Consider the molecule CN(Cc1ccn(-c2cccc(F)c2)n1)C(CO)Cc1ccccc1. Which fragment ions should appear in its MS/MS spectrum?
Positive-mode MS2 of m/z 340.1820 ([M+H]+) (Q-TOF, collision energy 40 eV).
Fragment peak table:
91.0548 = 3
134.0405 = 5
135.0481 = 5
148.0563 = 6
175.0673 = 100 <C10H8FN2+>
Collision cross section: 178.9
